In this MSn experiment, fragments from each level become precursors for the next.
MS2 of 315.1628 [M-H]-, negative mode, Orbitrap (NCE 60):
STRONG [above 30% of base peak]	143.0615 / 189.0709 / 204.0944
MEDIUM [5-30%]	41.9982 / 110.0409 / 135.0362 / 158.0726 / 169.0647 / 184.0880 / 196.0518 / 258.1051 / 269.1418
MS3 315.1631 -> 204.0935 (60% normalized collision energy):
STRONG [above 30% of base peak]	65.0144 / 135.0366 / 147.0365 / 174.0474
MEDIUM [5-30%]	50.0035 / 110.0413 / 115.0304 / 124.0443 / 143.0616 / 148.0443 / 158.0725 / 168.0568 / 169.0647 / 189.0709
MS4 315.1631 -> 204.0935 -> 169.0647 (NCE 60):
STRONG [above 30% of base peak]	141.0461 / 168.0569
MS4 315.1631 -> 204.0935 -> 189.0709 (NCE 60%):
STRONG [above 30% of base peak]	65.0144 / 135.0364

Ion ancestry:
C17H20FN4O- -(C6H9NO)-> C11H11FN3- -(CH4F)-> C10H7N3-
C17H20FN4O- -(C6H9NO)-> C11H11FN3- -(CH3)-> C10H8FN3-
FORMULA	C17H21FN4O
SMILES	Cc1cc(C)n(-c2ccc(NC(=O)C3CCN(C)C3)cc2F)n1
